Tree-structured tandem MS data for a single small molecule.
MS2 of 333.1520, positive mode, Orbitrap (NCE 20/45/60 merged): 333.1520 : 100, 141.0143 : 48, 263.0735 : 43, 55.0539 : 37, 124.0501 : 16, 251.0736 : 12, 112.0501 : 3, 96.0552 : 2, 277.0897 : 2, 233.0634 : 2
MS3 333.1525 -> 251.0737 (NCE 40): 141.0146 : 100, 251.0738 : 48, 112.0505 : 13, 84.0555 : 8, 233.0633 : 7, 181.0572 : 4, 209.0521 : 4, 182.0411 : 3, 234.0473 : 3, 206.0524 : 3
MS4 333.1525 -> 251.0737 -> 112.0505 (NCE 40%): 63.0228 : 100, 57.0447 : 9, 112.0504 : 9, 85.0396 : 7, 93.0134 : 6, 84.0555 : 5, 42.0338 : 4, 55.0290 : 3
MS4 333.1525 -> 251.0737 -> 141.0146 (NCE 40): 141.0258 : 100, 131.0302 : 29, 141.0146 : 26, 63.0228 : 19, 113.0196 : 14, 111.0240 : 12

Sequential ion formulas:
C17H19F2N4O+ -(C6H10)-> C11H9F2N4O+ -(C4H6N4)-> C7H3F2O+
Ion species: [M+H]+. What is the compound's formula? C17H18F2N4O. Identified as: N-[2-(AZEPAN-1-YL)PYRIMIDIN-5-YL]-2,5-DIFLUOROBENZAMIDE. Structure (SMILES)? O=C(Nc1cnc(N2CCCCCC2)nc1)c1cc(F)ccc1F.
